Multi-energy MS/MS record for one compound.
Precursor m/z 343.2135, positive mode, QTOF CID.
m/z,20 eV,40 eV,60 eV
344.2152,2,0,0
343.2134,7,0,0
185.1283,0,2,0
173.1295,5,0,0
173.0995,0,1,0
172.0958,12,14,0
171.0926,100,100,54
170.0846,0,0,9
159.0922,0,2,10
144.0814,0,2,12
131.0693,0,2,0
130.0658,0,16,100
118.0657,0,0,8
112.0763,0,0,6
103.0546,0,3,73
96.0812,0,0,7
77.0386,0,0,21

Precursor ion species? [M+H]+. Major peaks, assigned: 171.0926 C11H11N2+, 159.0922 C10H11N2+, 77.0386 C6H5+. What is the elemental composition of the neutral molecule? C19H26N4O2. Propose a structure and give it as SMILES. CNC(=O)CC1(O)CCCN(Cc2cnc(C)n2-c2ccccc2)C1.
